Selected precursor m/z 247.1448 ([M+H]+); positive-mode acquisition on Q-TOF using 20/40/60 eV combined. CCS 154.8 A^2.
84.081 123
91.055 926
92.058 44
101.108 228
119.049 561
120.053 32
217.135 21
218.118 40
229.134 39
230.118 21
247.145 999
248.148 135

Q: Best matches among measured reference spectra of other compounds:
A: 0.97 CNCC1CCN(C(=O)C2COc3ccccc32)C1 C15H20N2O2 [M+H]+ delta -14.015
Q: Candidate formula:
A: C14H18N2O2
Q: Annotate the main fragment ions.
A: 218.118 C13H16NO2+, 119.049 C8H7O+, 101.108 C5H13N2+, 91.055 C7H7+, 84.081 C5H10N+
Q: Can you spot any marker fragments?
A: 91.055 = benzyl/tropylium
Q: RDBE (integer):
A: 7
Q: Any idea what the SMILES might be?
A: NCC1CCN(C(=O)C2COc3ccccc32)C1
